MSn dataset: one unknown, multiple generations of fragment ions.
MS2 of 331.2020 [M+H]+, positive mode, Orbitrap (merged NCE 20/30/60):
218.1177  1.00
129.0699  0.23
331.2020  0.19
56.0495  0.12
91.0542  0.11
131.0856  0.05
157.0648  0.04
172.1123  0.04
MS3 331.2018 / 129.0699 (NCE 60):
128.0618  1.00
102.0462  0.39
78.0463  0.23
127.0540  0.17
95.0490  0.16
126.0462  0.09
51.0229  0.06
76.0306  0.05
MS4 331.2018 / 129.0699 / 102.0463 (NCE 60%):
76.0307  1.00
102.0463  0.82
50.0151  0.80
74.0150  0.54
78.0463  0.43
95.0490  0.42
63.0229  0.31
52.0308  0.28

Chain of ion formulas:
C19H27N2O3+, minus C9H18N2O3 gives C10H9+, minus C2H3 gives C8H6+
FORMULA	C19H26N2O3
SMILES	CC(C(=O)NC1CCCC1)N1CC(C(=O)O)C(c2ccccc2)C1
